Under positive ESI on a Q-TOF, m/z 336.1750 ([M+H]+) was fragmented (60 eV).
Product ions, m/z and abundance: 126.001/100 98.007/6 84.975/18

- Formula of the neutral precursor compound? C17H25N3O2S
- Identify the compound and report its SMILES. C1CCC1N(C(C)=O)C1CCCN(C(=O)c2csnc2C)CC1
